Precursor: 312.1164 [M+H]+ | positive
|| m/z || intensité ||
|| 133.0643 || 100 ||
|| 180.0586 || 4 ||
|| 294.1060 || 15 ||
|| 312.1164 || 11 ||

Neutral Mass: 311.1092
Candidate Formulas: C9H18F5N3OS (+0.2 ppm), C17H17N3OS (-0.4 ppm), C9H19ClFN7S (-1.3 ppm), C14H18FN3O2S (-4.0 ppm); 18 CHNOPSFCl formulas within 5 ppm
Formula: C17H17N3OS
Neutral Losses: H2O (water) to 294.1060
Smiles: CCc1ccc(C(=O)Nc2cc(-c3ccn[nH]3)sc2C)cc1
Name: 4-ETHYL-N-[2-METHYL-5-(1H-PYRAZOL-5-YL)THIOPHEN-3-YL]BENZAMIDE
Instrument: Orbitrap ID-X
Collision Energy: 20% (normalized)
